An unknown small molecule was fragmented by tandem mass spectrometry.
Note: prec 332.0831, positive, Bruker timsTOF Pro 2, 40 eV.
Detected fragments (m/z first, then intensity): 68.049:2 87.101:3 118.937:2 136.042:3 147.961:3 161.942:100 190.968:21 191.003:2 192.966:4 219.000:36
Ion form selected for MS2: [M+H]+
Neutral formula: C13H18ClN3O3S
Assigned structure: CC(C)CC1C(=O)NCCCN1C(=O)c1snc(O)c1Cl
